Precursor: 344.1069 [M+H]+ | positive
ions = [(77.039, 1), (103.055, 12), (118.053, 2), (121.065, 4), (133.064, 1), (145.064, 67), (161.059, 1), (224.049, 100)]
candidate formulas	C17H17N3O3S (+1.6 ppm), C8H17F4N3O7 (-1.9 ppm), C12H12F3N7O2 (-2.4 ppm), C22H14FNO2 (-3.6 ppm); 77 CHNOPSFCl formulas within 10 ppm
formula	C17H17N3O3S
precursor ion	C17H18N3O3S+
fragments	121.065 C8H9O+, 103.055 C8H7+
smiles	CS(=O)(=O)c1ccc2ncnc(NC(CO)c3ccccc3)c2c1
name	2-[(6-methanesulfonylquinazolin-4-yl)amino]-2-phenylethan-1-ol
instrument	Bruker timsTOF Pro 2
collision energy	40 eV
ccs	183.1
